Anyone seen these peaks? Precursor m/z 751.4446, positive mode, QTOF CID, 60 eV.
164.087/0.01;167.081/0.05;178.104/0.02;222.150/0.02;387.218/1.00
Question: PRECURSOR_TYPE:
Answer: [2M+Na]+
Question: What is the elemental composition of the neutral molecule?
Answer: C19H29FN4O2
Question: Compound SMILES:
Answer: COC1CNC(C(=O)NC(C)c2cc(F)ccc2N2CCN(C)CC2)C1
